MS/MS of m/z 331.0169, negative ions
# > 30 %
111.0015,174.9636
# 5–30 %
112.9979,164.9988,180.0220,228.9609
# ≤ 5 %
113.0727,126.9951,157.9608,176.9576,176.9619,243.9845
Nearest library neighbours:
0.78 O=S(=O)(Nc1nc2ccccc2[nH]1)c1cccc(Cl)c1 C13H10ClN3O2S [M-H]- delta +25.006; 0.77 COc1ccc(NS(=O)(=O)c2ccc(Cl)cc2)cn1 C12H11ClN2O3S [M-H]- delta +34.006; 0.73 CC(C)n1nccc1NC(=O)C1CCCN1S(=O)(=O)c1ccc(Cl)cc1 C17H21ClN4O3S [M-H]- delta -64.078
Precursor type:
[M-H]-
Which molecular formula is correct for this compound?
C12H13ClN2O5S
Translate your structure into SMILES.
CC1C(=O)N(C)CN1S(=O)(=O)c1ccc(C(=O)O)cc1Cl
Instrument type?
Bruker timsTOF Pro 2
Energy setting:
40 eV
CCS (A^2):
173.8
